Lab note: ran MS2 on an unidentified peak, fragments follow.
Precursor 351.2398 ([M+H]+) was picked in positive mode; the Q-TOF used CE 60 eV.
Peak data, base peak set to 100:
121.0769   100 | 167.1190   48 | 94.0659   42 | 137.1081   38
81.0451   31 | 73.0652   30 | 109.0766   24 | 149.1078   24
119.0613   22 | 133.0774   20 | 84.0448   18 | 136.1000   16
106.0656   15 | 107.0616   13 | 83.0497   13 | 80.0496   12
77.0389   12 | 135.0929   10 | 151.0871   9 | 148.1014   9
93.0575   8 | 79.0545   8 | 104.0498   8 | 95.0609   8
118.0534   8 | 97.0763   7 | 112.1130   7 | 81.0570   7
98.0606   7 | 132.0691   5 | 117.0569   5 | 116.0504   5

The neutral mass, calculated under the [M+H]+ assumption, is 351.2398 - 1.0073 = 350.2325 Da.
Of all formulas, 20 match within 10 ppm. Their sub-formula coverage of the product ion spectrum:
C18H30N4O3 +2.1 ppm, 100%
C16H27FN8 -5.0 ppm, 100%
C23H30N2O -9.4 ppm, 100%
C18H30N4O3 and C16H27FN8 explain the fragments about equally well. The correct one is C18H30N4O3 (+2.1 ppm, RDBE 6).
The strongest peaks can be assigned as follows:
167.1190 C9H15N2O+, loss of C9H16N2O2
137.1081 C8H13N2+, loss of C10H18N2O3
121.0769 C7H9N2+, loss of C11H22N2O3
109.0766 C6H9N2+, loss of C12H22N2O3
94.0659 C6H8N+, loss of C12H23N3O3
81.0451 C4H5N2+, loss of C14H26N2O3
73.0652 C4H9O+, loss of C14H22N4O2
Give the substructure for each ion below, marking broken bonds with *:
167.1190 *C1CCOC1c1ccnn1CC
109.0766 *C(*)c1ccnn1CC
81.0451 *Cn1nccc1*
73.0652 *CC(C)(C)O*
Structure: C(=O)(NCC1CCOC1c1ccnn1CC)N1CC(C)OC(C)(C)C1 (C18H30N4O3).
